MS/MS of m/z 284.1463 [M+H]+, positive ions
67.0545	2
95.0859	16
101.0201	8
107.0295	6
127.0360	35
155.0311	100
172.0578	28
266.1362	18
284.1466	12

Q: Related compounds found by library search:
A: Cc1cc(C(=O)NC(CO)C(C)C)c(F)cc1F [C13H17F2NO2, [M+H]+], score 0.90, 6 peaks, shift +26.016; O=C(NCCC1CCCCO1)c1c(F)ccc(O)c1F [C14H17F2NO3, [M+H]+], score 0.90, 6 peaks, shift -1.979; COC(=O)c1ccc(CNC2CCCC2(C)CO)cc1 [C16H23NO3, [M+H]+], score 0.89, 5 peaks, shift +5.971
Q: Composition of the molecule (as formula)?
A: C15H19F2NO2
Q: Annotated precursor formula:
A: C15H20F2NO2+
Q: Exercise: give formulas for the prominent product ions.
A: 266.1362 C15H18F2NO+; 172.0578 C8H8F2NO+; 155.0311 C8H5F2O+; 127.0360 C7H5F2+; 95.0859 C7H11+
Q: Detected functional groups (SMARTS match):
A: amide; alcohol; benzene ring; aryl fluoride
Q: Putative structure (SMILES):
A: Cc1cc(C(=O)NC2CCCC2(C)CO)c(F)cc1F
Q: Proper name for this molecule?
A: 2,4-difluoro-N-[2-(hydroxymethyl)-2-methylcyclopentyl]-5-methylbenzamide
Q: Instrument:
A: Bruker timsTOF Pro 2
Q: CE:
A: stepped 20/40/60 eV
Q: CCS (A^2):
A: 162.3
